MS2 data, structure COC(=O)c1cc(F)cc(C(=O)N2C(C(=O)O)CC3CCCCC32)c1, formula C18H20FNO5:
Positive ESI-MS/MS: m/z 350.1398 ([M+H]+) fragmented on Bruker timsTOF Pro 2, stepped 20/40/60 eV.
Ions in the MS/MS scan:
81.071	3	C6H9+
95.030	3	C6H4F+
107.086	3	C8H11+
121.009	6	C7H2FO+
124.113	13	C8H14N+
137.004	7	C7H2FO2+
138.012	24	C7H3FO2+
153.035	39	C8H6FO2+
181.030	100	C9H6FO3+
198.057	8	C9H9FNO3+
304.135	71	C17H19FNO3+
350.140	21	C18H21FNO5+
CCS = 181.2
